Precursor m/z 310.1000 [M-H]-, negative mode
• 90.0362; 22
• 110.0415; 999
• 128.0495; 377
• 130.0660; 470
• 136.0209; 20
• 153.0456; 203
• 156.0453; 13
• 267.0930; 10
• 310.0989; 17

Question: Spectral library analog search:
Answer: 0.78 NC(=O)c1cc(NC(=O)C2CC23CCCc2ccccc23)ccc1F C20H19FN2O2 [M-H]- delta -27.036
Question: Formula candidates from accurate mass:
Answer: C17H14FN3O2 (+0.9 ppm), C14H18ClF4N (+2.8 ppm), C16H19ClFNO2 (-5.0 ppm), C11H16F3N3O4 (-6.5 ppm); 39 CHNOPSFCl formulas within 10 ppm
Question: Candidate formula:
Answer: C17H14FN3O2
Question: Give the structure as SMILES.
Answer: NC(=O)c1cc(NC(=O)Cc2c[nH]c3ccccc23)ccc1F
Question: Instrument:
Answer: Bruker timsTOF Pro 2
Question: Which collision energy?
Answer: 40 eV
Question: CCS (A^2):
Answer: 170.2
